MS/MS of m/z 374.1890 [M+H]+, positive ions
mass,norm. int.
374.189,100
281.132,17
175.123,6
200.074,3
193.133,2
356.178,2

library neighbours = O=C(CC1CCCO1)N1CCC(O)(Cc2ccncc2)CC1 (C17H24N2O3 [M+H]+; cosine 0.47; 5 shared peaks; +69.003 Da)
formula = C20H27N3O2S
precursor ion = C20H28N3O2S+
groups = amide, alcohol, pyridine, piperidine, thiazole
smiles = C1CN(C(=O)Cc2nc(C(C)C)c(C)s2)CCC1(O)Cc1ccncc1
instrument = Orbitrap ID-X
collision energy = NCE 15%
